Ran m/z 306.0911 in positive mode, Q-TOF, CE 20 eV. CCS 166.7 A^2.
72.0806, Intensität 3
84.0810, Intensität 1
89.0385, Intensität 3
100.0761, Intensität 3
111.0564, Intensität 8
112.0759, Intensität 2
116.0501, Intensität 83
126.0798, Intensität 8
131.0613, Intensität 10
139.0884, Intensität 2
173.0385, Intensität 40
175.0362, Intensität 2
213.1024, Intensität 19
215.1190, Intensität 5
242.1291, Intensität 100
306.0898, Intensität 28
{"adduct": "[M+H]+", "formula": "C14H15N3O3S", "smiles": "CC(C)c1cc(NS(=O)(=O)Cc2ccc(C#N)cc2)no1"}
